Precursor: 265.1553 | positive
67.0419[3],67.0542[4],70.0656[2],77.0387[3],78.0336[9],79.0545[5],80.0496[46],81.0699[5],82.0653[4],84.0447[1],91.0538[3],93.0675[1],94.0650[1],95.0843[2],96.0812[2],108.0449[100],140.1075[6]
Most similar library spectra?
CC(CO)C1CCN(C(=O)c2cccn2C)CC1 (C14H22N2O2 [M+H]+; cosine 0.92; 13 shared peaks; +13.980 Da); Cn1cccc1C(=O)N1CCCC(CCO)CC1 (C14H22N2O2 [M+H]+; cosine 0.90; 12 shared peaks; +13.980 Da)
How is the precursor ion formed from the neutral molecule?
[M+H]+
What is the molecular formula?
C14H20N2O3
Can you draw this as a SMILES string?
Cn1cccc1C(=O)N1CCCCC1CCC(=O)O
What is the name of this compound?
3-[1-(1-methyl-1H-pyrrole-2-carbonyl)piperidin-2-yl]propanoic acid
Instrument:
Bruker timsTOF Pro 2
Collision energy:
60 eV
Collision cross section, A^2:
156.8
